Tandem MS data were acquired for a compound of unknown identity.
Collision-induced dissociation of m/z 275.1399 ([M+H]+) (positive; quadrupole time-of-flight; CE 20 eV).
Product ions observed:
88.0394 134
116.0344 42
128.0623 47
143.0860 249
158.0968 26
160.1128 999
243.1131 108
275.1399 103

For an [M+H]+ ion, the uncharged species has mass 275.1399 - 1.0073 = 274.1326 Da.
Formula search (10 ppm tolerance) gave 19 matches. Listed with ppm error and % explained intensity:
C15H18N2O3 +3.2 ppm, 100%
C13H20F2N2S +4.0 ppm, 65%
C13H15FN6 -5.8 ppm, 82%
C9H19N6O2P +7.0 ppm, 97%
C8H15FN8O2 +8.8 ppm, 97%
Selected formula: C15H18N2O3 (error +3.2 ppm, RDBE 8).
Explained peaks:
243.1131 C14H15N2O2+, loss of methanol (CH4O)
160.1128 C11H14N+, loss of C4H5NO3
143.0860 C11H11+, loss of C4H8N2O3
128.0623 C10H8+, loss of C5H11N2O3
116.0344 C4H6NO3+, loss of C11H13N
88.0394 C3H6NO2+, loss of C12H13NO
Matched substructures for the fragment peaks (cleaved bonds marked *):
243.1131 *C(=O)NCC(=O)N1Cc2ccccc2C2(CC2)C1
160.1128 *N1Cc2ccccc2C2(CC2)C1
143.0860 *Cc1ccccc1C1(C*)CC1
116.0344 *C(=O)CNC(=O)OC
All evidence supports C15H18N2O3 with the connectivity COC(=O)NCC(=O)N1Cc2ccccc2C2(CC2)C1.
